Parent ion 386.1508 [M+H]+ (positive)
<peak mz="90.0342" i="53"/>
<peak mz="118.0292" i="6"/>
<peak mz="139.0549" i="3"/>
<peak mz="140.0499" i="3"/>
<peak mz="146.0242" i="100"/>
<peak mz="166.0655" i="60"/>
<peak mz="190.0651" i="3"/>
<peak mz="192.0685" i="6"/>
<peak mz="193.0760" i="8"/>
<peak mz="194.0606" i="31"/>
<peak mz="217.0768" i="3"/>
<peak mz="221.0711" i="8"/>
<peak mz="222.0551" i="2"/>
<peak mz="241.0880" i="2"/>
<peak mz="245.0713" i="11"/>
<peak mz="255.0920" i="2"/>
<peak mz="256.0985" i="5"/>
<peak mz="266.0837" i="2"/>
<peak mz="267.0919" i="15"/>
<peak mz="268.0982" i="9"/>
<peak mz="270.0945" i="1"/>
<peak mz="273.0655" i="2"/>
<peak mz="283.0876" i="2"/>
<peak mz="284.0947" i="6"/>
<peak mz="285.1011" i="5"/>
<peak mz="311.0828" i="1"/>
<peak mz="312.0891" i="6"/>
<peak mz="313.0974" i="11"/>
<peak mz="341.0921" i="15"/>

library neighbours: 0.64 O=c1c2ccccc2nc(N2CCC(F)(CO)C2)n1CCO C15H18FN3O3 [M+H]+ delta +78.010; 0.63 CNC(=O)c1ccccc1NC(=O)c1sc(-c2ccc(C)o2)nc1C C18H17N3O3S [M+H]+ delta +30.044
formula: C23H19N3O3
precursor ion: C23H20N3O3+
neutral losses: C2H7N (dimethylamine or ethylamine) to 341.0921
groups: amide; benzene ring; pyridine; furan
smiles: CN(C)C(=O)c1ccccc1NC(=O)c1cc(-c2ccco2)nc2ccccc12
instrument: Bruker timsTOF Pro 2
collision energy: 60 eV
ccs: 193.8
